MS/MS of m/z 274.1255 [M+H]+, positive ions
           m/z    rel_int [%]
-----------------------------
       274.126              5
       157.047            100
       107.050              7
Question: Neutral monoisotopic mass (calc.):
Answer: 273.1176
Question: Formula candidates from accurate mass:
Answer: C13H17F2NO3 (+2.1 ppm), C11H19F4NS (+2.9 ppm), C8H21ClFN5S (-2.9 ppm), C7H20ClN5O4 (-7.9 ppm), C11H17ClFN5 (+9.4 ppm); 19 CHNOPSFCl formulas within 10 ppm
Question: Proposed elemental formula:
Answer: C13H17F2NO3
Question: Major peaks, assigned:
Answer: 157.047 C8H7F2O+; 107.050 C7H7O+
Question: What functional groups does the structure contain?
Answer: alcohol, tertiary amine, benzene ring
Question: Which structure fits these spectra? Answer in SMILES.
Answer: C1(O)COCC1N(C)Cc1ccc(OC(F)F)cc1
Question: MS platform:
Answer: Bruker timsTOF Pro 2
Question: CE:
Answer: 20 eV
Question: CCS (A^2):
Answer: 161.9
